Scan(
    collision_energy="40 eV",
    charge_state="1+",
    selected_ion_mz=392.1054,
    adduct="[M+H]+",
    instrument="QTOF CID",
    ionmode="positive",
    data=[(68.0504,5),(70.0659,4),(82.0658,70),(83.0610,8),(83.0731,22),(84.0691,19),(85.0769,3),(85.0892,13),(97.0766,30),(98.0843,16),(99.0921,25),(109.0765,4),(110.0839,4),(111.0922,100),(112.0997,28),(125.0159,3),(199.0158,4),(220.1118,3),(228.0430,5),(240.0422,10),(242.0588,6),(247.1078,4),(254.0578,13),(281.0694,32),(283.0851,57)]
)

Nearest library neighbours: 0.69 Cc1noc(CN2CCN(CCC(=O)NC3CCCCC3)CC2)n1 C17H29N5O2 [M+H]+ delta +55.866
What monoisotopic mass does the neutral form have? 391.0969
Formula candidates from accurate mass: C15H22ClN3O5S (+3.2 ppm), C14H21ClF3NO6 (-7.2 ppm), C8H18F5N5O5S (+8.3 ppm), C17H17N3O8 (-8.8 ppm), C10H15F5N7O2P (+9.3 ppm); 159 CHNOPSFCl formulas within 10 ppm
Chemical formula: C15H22ClN3O5S
Double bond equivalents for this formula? 6
Structural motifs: carboxylic acid, tertiary amine, sulfonamide, benzene ring, piperazine, aryl chloride
Candidate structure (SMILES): CN(C)S(=O)(=O)N1CCN(CCOc2ccc(C(=O)O)cc2Cl)CC1
Identify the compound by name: 3-chloro-4-{2-[4-(dimethylsulfamoyl)piperazin-1-yl]ethoxy}benzoic acid
